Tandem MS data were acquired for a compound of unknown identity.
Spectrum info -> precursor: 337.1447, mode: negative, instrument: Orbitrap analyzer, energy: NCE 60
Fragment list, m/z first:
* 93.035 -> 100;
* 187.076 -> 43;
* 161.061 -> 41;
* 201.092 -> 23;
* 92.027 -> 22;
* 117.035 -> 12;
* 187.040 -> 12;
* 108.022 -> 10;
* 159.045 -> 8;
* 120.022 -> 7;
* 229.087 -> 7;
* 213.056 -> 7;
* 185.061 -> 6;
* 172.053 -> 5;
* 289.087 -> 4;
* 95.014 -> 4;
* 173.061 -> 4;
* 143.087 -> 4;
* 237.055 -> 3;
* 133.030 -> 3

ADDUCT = [M-H]-
NEUTRAL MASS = 338.1518
PRECURSOR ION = C21H21O4-
FRAGMENTS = 201.092 C13H13O2-, 187.076 C12H11O2-, 161.061 C10H9O2-, 159.045 C10H7O2-, 117.035 C8H5O-, 108.022 C6H4O2-, 93.035 C6H5O-, 92.027 C6H4O-
FORMULA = C21H22O4
RDBE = 11
CLASS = Chalcones and dihydrochalcones
GROUPS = ketone; phenol; methoxy; benzene ring
SMILES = C(=Cc1cc(C(C)(C)C=C)c(O)cc1O)C(=O)c1ccc(OC)cc1
